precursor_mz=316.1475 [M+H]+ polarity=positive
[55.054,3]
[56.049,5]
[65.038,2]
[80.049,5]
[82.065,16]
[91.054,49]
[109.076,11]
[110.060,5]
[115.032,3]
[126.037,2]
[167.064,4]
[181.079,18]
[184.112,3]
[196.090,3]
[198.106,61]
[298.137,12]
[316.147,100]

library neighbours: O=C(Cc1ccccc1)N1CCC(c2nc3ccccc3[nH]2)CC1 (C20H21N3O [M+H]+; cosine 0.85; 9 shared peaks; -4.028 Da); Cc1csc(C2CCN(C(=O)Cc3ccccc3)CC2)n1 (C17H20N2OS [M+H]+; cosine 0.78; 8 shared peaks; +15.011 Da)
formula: C17H21N3OS
smiles: CCc1nnc(C2CCN(C(=O)Cc3ccccc3)CC2)s1
instrument: Orbitrap ID-X, MSn scans merged into one pseudo-MS2
collision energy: NCE 15/20/30/40/60 merged
